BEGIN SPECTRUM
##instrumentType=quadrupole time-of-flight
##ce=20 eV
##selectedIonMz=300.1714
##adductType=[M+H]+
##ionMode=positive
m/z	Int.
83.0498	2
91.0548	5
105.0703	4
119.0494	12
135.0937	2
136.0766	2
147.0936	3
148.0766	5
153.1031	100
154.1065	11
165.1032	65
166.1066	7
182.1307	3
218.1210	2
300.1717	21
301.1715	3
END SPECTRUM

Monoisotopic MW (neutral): 299.1634. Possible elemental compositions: C9H23ClFN7O (+1.5 ppm), C17H21N3O2 (+2.5 ppm), C9H25N5O4S (+4.7 ppm), C12H22ClN7 (+5.4 ppm); 22 CHNOPSFCl formulas within 10 ppm. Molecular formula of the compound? C17H21N3O2. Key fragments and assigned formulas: 165.1032 C9H13N2O+; 153.1031 C8H13N2O+; 148.0766 C9H10NO+; 119.0494 C8H7O+; 91.0548 C7H7+. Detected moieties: amide; pyrazole. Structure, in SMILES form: C1=CC(C(=O)NCC2CCOC2c2ccnn2C)C=CC=C1.
